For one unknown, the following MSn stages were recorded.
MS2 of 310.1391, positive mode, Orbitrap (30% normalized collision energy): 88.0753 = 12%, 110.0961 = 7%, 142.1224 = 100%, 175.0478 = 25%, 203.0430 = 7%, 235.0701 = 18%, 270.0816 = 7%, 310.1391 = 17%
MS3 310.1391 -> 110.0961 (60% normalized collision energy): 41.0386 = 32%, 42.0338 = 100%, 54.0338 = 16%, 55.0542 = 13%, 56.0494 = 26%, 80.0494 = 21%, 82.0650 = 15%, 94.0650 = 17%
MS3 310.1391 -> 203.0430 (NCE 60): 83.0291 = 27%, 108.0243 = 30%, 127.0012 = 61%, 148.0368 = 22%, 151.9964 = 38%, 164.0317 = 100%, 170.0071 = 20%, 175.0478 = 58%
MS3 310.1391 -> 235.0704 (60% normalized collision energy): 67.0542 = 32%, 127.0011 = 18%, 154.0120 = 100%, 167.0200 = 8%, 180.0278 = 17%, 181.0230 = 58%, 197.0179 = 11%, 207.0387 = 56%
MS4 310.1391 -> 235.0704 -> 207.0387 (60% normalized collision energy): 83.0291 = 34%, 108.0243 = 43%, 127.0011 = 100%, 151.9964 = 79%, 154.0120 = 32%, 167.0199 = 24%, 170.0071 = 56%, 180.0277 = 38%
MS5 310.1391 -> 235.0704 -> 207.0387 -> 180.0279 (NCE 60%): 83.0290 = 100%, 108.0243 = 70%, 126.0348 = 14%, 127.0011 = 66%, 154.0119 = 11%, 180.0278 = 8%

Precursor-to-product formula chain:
C15H21FN3OS+ -(C8H9FN2OS)-> C7H12N+
C15H21FN3OS+ -(C3H9NO)-> C12H12FN2S+ -(C2H4)-> C10H8FN2S+ -(CHN)-> C9H7FNS+
Adduct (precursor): [M+H]+
Which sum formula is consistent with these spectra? C15H20FN3OS
Propose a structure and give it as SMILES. COCCN1CCC(Nc2nc3cccc(F)c3s2)CC1
